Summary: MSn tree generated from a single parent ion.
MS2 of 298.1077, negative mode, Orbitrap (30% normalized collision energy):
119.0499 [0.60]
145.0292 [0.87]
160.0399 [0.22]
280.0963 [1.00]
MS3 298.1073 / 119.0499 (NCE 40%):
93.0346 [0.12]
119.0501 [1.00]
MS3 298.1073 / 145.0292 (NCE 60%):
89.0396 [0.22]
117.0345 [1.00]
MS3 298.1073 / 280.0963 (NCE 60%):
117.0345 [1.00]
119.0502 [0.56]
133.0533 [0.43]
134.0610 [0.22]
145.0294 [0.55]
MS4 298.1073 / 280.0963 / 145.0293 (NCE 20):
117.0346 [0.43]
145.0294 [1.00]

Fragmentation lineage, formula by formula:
C17H16NO4-, minus C9H9NO3 gives C8H7O-
C17H16NO4-, minus C8H11NO2 gives C9H5O2-
C17H16NO4-, minus H2O gives C17H14NO3-, minus C8H9NO gives C9H5O2-
Adduct: [M-H]-
Formula: C17H17NO4
Name: N-trans-p-Coumaroyloctopamine
Smiles: O=C(C=Cc1ccc(O)cc1)NCC(O)c1ccc(O)cc1
